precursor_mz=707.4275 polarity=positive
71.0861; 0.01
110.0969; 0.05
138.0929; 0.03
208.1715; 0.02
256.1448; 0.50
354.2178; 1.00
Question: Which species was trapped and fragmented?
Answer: [2M+H]+
Question: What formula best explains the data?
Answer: C21H27N3O2
Question: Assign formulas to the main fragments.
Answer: 354.2178 C21H28N3O2+; 256.1448 C15H18N3O+; 110.0969 C7H12N+
Question: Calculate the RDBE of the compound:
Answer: 10
Question: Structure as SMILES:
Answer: CCC(CC)C(=O)N1CC2CCCC2(c2nc(-c3ccccc3)no2)C1
Question: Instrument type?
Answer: Bruker timsTOF Pro 2
Question: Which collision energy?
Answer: stepped 20/40/60 eV
Question: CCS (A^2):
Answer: 263.4
